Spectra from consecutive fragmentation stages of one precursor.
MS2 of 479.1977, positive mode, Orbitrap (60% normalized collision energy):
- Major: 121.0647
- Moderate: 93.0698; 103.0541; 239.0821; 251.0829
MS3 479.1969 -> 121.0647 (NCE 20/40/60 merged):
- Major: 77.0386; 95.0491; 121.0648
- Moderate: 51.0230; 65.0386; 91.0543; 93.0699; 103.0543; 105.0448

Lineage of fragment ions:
C30H27N2O4+ -(C22H18N2O3)-> C8H9O+
Fragmented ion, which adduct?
[M+H]+
Write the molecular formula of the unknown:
C30H26N2O4
Which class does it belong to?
Benzenoids > Anthracenes > Anthraquinones
Structure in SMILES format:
O=C1c2ccccc2C(=O)c2c(NCCc3ccc(O)cc3)ccc(NCCc3ccc(O)cc3)c21
